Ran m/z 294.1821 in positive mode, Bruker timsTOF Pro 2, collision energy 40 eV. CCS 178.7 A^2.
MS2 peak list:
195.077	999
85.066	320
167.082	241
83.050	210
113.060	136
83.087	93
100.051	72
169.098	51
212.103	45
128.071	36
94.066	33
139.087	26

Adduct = [M+H]+
Formula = C15H23N3O3
Name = N-cyclohexyl-2-[5-(oxan-4-yl)-1,2,4-oxadiazol-3-yl]acetamide
Smiles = O=C(Cc1noc(C2CCOCC2)n1)NC1CCCCC1
